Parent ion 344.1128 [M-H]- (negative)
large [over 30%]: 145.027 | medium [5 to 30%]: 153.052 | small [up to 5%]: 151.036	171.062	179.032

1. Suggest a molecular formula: C16H18F3NO4
2. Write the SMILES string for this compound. O=C(O)CC1CN(C(=O)CCc2ccc(C(F)(F)F)cc2)CCO1
3. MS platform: Bruker timsTOF Pro 2
4. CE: 60 eV
5. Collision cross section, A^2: 186.1
